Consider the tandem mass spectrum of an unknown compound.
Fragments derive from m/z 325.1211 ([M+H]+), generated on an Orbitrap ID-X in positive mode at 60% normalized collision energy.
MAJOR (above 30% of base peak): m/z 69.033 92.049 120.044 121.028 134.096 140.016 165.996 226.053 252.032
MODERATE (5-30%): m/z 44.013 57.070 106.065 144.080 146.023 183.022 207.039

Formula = C15H20N2O4S
Smiles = c1cc(C(=O)NC(C)(C)C)ccc1N1C(=O)C(C)CS1(=O)=O
